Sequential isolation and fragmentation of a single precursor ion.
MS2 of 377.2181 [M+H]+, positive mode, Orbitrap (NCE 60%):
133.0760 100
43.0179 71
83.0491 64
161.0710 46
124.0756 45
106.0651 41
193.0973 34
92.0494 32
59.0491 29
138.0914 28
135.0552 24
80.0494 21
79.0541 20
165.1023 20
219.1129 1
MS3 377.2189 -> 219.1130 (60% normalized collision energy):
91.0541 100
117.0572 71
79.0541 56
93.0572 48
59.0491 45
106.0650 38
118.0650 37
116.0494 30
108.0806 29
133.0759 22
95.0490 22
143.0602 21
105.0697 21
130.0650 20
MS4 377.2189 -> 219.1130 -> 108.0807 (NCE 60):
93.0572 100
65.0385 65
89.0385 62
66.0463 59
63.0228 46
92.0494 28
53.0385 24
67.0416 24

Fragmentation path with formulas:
C19H29N4O4+ -(C7H14N2O2)-> C12H15N2O2+ -(C5H5NO2)-> C7H10N+
From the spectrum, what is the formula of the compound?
C19H28N4O4
Connectivity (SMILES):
COCCn1nc2c(c1C(=O)NCCc1nc(C)oc1C)CC(C)OC2C
